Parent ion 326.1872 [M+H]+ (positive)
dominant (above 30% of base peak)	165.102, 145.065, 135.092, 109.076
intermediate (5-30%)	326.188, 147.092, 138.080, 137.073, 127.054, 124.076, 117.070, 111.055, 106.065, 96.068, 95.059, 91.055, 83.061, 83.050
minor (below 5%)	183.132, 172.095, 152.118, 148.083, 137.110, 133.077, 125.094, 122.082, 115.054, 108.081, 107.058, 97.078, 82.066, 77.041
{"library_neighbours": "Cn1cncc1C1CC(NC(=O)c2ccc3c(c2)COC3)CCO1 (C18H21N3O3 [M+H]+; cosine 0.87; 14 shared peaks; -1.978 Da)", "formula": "C19H23N3O2", "precursor_ion": "C19H24N3O2+", "diagnostic_ions": "91.055 = benzyl/tropylium", "rdbe": "10", "smiles": "Cn1cncc1C1CC(NC(=O)C2CC2c2ccccc2)CCO1", "instrument": "Bruker timsTOF Pro 2", "collision_energy": "40 eV", "ccs": "187.4"}
